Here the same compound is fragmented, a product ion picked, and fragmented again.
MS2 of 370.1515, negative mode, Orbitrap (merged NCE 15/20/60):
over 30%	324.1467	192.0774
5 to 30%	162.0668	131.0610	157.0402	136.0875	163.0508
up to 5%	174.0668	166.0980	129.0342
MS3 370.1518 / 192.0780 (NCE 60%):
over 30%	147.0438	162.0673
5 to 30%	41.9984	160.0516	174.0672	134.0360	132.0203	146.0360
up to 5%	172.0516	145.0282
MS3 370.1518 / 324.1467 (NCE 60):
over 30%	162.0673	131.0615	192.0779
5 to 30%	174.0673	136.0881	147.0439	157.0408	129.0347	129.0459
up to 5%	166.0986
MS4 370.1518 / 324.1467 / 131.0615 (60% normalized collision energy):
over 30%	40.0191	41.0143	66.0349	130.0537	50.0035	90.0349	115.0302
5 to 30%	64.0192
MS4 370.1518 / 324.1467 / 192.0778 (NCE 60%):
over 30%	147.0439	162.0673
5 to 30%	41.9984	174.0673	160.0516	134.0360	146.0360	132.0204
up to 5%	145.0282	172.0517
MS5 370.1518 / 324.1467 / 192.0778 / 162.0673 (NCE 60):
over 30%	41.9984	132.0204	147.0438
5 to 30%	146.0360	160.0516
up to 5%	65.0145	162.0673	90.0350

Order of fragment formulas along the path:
C18H20N5O4-, minus C9H10N2O2 gives C9H10N3O2-
C18H20N5O4-, minus CH2O2 gives C17H18N5O2-, minus C9H11N3O2 gives C8H7N2-
C18H20N5O4-, minus CH2O2 gives C17H18N5O2-, minus C8H8N2 gives C9H10N3O2-, minus CH2O gives C8H8N3O-
Adduct	[M+HCOO]-
Formula	C17H19N5O2
Smiles	O=C(Cc1ccc2cn[nH]c2c1)Nc1cc(C2CCOCC2)[nH]n1
